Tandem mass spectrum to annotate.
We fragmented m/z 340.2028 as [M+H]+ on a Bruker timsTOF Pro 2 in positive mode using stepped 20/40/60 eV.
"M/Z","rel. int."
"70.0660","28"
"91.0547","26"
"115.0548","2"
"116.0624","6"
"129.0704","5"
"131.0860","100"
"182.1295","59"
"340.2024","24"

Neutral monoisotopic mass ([M+H]+): 340.2028 - 1.0073 = 339.1955 Da
Within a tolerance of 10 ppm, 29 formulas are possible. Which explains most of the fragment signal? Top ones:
C17H26FN3O3 -0.9 ppm, 88%
C20H25N3O2 +2.5 ppm, 88%
C13H22FN9O +7.0 ppm, 88%
C17H29N3O2S -7.4 ppm, 88%
C25H25N -9.4 ppm, 62%
Coverage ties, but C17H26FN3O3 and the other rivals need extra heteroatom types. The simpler C20H25N3O2 is right (+2.5 ppm; RDBE 10).
Consistent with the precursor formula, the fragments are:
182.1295 C9H16N3O+, loss of C11H10O
131.0860 C10H11+, loss of C10H15N3O2
129.0704 C10H9+, loss of C10H17N3O2
116.0624 C9H8+, loss of C11H18N3O2
91.0547 C7H7+, loss of C13H19N3O2; benzyl/tropylium
70.0660 C4H8N+, loss of C16H18N2O2; pyrrolinium (proline/pyrrolidine immonium)
Identity: 5-(propan-2-yl)-3-[1-(1,2,3,4-tetrahydronaphthalene-1-carbonyl)pyrrolidin-2-yl]-1,2,4-oxadiazole, C20H25N3O2, structure C1CCC(c2noc(C(C)C)n2)N1C(=O)C1CCCc2ccccc21.
